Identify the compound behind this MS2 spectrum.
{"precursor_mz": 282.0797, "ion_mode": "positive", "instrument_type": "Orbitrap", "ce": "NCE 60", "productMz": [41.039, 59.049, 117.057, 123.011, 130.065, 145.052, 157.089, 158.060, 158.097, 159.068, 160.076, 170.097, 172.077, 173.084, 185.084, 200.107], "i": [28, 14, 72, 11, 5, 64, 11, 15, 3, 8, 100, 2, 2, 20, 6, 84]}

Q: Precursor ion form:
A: [M]+
Q: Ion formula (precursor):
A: C13H16NO4S+
Q: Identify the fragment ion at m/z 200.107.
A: C13H14NO+
Q: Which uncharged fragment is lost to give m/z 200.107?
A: H2O3S
Q: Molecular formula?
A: C13H16NO4S+
Q: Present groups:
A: methoxy; sulfonic acid; benzene ring; pyridine
Q: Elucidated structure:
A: c12ccc(OC)cc1ccc[n+]2CCCS(=O)(=O)O
